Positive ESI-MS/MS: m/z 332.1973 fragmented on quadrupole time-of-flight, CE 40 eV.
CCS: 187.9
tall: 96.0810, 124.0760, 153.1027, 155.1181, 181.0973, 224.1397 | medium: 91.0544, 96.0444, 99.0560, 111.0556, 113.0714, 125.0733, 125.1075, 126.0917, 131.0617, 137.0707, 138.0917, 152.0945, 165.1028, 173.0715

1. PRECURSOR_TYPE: [M+H]+
2. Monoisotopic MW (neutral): 331.1896
3. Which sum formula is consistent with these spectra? C18H25N3O3
4. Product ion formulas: 224.1397 C11H18N3O2+, 181.0973 C9H13N2O2+, 173.0715 C10H9N2O+, 155.1181 C8H15N2O+, 153.1027 C8H13N2O+, 138.0917 C8H12NO+, 124.0760 C7H10NO+, 96.0810 C6H10N+
5. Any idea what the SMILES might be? Cc1cccc(OCCNC(=O)N2CCCC3C(=O)N(C)CC32)c1
